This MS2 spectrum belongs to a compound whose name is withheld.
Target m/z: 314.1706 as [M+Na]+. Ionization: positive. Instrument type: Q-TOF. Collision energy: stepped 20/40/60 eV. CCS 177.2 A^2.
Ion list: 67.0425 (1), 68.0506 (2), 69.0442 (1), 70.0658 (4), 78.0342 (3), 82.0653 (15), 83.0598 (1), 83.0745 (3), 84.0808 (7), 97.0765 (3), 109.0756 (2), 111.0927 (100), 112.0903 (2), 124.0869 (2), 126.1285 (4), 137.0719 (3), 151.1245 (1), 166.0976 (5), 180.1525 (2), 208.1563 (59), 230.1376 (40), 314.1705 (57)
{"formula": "C13H21N7O", "groups": "tertiary amine; pyrrolidine", "smiles": "CCCCn1nnnc1CN1CCCC1c1noc(C)n1"}
